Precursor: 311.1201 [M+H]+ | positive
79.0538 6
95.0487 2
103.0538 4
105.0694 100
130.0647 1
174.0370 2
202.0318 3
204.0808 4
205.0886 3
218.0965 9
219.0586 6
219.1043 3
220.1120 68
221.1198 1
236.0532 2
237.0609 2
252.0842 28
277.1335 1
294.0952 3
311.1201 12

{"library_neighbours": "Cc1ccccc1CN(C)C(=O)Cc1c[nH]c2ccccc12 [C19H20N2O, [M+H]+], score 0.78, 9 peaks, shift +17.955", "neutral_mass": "310.1140", "formula": "C18H18N2OS", "fragments": "252.0842 C16H14NS+; 220.1120 C16H14N+; 105.0694 C8H9+", "smiles": "c1(SCC(N)=O)cn(Cc2ccccc2C)c2ccccc12", "instrument": "Orbitrap ID-X", "collision_energy": "stepped or merged NCE 15/20/30/60"}
